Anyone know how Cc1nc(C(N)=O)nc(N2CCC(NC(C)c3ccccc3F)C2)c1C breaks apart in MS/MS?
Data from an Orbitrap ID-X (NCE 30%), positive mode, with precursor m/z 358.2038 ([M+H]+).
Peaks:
123.060 : 14.1%
163.098 : 3.3%
191.129 : 9.9%
219.124 : 8.2%
236.150 : 100.0%
358.203 : 7.0%
